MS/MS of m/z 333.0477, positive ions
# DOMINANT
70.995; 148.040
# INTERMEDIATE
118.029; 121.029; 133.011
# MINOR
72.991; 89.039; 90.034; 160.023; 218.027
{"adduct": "[M+H]+", "candidate_formulas": "C8H11F3N4O5S (+0.6 ppm), C14H12N4O2S2 (+0.8 ppm), C21H13ClS (-6.7 ppm), C10H14F2O8S (+8.1 ppm), C18H8N2O5 (-8.7 ppm); 110 CHNOPSFCl formulas within 10 ppm", "formula": "C14H12N4O2S2", "smiles": "Cn1cnnc1SCc1csc(-c2ccc3c(c2)OCO3)n1", "instrument": "Bruker timsTOF Pro 2", "collision_energy": "60 eV", "ccs": "171.9"}
